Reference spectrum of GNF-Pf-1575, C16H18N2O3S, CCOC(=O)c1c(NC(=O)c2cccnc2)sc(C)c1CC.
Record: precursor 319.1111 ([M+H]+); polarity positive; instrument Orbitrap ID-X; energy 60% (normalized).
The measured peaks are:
<mz>273.0688 106.0284 230.0510 194.0265 79.0413 245.0738 258.0452</mz>
<ab>100 38 28 22 17 16 13</ab>
